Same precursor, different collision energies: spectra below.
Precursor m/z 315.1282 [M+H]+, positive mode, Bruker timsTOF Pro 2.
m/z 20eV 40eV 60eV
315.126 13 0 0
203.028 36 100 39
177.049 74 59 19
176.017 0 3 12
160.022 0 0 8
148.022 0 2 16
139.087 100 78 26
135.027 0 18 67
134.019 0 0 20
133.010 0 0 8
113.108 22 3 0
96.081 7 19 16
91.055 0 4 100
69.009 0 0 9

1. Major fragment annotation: 203.028 C10H7N2OS+; 177.049 C9H9N2S+; 139.087 C7H11N2O+; 113.108 C6H13N2+; 96.081 C6H10N+
2. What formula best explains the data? C16H18N4OS
3. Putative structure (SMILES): O=C(NCCN1CC=CC1)Nc1ncc(-c2ccccc2)s1
